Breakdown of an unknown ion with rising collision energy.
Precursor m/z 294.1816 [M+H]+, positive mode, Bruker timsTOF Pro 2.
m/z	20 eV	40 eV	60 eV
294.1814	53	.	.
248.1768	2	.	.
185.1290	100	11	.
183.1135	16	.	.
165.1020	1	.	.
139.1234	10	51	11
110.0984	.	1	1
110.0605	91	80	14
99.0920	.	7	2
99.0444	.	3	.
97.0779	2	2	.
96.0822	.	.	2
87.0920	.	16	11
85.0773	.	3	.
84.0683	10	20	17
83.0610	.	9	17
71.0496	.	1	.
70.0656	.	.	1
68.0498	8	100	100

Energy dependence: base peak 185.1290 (C9H17N2O2+) at low CE -> 68.0498 (C4H6N+) at high CE.
Q: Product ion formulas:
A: 185.1290 C9H17N2O2+; 183.1135 C9H15N2O2+; 139.1234 C8H15N2+; 110.0605 C6H8NO+; 87.0920 C4H11N2+; 84.0683 C4H8N2+; 83.0610 C4H7N2+; 68.0498 C4H6N+
Q: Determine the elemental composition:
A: C15H23N3O3
Q: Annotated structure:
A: n1oc(C)c(CN2CCN(C(C(=O)O)C3CC3)CC2)c1C
